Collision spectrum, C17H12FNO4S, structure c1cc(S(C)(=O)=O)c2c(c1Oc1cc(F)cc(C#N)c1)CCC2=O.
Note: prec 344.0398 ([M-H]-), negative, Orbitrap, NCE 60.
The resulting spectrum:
m/z | I
63.9624 | 6
78.9859 | 7
136.0205 | 100
145.0297 | 30
161.0246 | 7
236.0519 | 5
264.0468 | 9
265.0547 | 10
